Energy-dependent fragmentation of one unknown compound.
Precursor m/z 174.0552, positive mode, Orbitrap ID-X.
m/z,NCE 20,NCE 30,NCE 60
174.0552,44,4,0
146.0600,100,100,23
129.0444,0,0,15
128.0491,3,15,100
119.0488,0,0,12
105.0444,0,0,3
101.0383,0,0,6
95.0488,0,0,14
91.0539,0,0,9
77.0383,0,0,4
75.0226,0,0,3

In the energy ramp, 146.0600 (C9H8NO+) starts as the base peak and 128.0491 (C9H6N+) ends as it.
Q: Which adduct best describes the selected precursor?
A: [M+H]+
Q: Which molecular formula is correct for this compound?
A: C10H7NO2
Q: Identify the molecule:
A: Isoquinoline-1-carboxylic acid
Q: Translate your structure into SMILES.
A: O=C(O)c1nccc2ccccc12
